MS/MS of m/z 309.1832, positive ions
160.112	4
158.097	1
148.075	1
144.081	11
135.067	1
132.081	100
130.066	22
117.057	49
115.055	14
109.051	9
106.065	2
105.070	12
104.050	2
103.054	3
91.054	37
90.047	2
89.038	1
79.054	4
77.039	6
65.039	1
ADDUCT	[M+H]+
NEUTRAL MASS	308.1749
FORMULA	C17H20N6
SMILES	Cc1cc(NCCN2CCCc3ccccc32)n2ncnc2n1
INSTRUMENT	Bruker timsTOF Pro 2
COLLISION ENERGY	60 eV
CCS	167.1
